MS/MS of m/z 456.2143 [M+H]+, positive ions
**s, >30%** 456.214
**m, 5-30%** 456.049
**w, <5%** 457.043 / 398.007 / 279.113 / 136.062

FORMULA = C25H25N7O2
SMILES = CC(Nc1ncnc(N)c1C#N)c1cc2cccc(-c3ccc(=O)n(C)c3)c2c(=O)n1C(C)C
INSTRUMENT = Orbitrap ID-X
COLLISION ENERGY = NCE 15%
